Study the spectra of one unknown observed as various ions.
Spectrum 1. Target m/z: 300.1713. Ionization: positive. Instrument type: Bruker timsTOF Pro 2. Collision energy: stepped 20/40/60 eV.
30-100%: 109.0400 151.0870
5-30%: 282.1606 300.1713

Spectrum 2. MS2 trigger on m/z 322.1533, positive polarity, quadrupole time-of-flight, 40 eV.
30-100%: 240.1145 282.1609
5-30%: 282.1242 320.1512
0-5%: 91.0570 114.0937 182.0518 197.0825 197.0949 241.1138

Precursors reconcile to 299.1640 from 300.1713 as [M+H]+, 299.1641 from 322.1533 as [M+Na]+.
Formula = C17H21N3O2
Fragments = from the [M+Na]+ precursor, 282.1609 C17H20N3O+; 282.1242 C16H16N3O2+; 240.1145 C14H14N3O+
Name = 1-[5-methyl-1-(propan-2-yl)-1H-pyrazole-3-carbonyl]-1,2,3,4-tetrahydroquinolin-8-ol
Smiles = c1cc(O)c2c(c1)CCCN2C(=O)c1cc(C)n(C(C)C)n1
